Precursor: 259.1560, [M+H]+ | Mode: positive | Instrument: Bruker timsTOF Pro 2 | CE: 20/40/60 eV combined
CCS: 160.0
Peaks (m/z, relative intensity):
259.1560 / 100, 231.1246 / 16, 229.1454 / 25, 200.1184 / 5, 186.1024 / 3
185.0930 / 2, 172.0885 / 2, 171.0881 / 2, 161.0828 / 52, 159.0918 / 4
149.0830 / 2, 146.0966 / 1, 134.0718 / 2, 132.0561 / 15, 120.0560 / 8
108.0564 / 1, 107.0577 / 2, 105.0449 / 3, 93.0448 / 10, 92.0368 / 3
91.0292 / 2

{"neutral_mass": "258.1481", "precursor_ion": "C14H19N4O+", "fragments": "231.1246 C12H15N4O+, 229.1454 C13H17N4+, 200.1184 C12H14N3+, 161.0828 C8H9N4+, 132.0561 C7H6N3+, 120.0560 C6H6N3+", "neutral_losses": "C2H4 (ethylene) to 231.1246; CH2O (formaldehyde) to 229.1454", "formula": "C14H18N4O", "rdbe": "8", "groups": "aniline nitrogen; piperidine; pyrimidine", "smiles": "Cc1nc(N2CCC3(CCO3)CC2)c2cc[nH]c2n1"}
